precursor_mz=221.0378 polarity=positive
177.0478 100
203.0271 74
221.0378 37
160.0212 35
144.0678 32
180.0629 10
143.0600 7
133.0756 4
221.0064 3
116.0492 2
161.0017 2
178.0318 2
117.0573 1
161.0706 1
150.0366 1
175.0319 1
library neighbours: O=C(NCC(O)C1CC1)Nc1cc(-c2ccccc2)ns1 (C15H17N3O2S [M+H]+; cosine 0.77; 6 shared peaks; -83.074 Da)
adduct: [M+H]+
neutral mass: 220.0306
formula: C10H8N2O2S
fragments: 203.0271 C10H7N2OS+; 177.0478 C9H9N2S+; 160.0212 C9H6NS+
rdbe: 8
smiles: Nc1c(-c2ccccc2)nsc1C(=O)O
instrument: Orbitrap ID-X
collision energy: 20% (normalized)
